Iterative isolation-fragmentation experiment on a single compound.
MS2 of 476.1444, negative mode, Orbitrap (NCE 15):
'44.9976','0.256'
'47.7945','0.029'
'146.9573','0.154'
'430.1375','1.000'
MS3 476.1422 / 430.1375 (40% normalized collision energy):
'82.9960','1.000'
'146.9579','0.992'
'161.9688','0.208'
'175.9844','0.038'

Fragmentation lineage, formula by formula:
C21H26N5O4S2-, minus CH2O2 gives C20H24N5O2S2-
Give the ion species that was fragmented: [M+HCOO]-. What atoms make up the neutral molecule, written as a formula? C20H25N5O2S2. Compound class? Organoheterocyclic compounds / Pyridines and derivatives. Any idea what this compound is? (Chimeric precursor selection). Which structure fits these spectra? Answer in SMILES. O=S(=O)(c1cccs1)N1CCCC2(C1)Nc1cccnc1N=C2NC1CCCC1.
